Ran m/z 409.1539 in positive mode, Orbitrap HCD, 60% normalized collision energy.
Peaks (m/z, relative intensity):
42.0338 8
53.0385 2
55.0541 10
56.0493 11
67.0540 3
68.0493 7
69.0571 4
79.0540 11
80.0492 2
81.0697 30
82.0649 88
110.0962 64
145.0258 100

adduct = [M+H]+
formula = C21H20F4N2O2
smiles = O=C(OC1CN2CCC1CC2)N(Cc1cc(F)c(F)c(F)c1)c1cccc(F)c1
name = Tarafenacin
